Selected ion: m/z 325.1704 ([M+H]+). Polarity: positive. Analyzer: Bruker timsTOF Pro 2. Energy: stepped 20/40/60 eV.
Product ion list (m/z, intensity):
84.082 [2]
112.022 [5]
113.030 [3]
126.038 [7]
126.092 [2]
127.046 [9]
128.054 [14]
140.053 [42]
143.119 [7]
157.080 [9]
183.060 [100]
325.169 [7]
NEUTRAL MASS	324.1620
PRECURSOR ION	C15H25N4O2S+
FORMULA	C15H24N4O2S
SMILES	CC(=O)N1CCC(NC(=O)NCC(C)c2nc(C)cs2)CC1
